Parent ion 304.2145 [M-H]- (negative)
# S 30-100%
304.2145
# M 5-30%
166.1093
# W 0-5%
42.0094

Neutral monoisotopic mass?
305.2216
Which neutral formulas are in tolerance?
C16H27N5O (+0.7 ppm), C16H35NS2 (+2.2 ppm), C13H28FN5O2 (-3.0 ppm), C14H32N3O2P (-4.7 ppm)
Best-fit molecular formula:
C16H27N5O
What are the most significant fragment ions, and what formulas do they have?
166.1093 C7H12N5-
Annotated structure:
CC1CCCCC1CC(=O)N1CCCC(Cc2nn[nH]n2)C1
Instrument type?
Orbitrap ID-X
Which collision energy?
20% (normalized)
